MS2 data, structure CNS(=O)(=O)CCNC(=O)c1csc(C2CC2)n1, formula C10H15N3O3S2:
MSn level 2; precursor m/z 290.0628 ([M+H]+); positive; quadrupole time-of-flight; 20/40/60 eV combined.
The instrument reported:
**ABUNDANT, 30-100%** 259.0209; 152.0170; 151.0330
**LESS ABUNDANT, 5-30%** 124.0219; 97.0107; 195.0585; 123.0011; 154.0122
**LOW ABUNDANCE, 0-5%** 80.0486; 290.0626; 84.9731; 68.0496; 93.9954
CCS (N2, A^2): 162.9
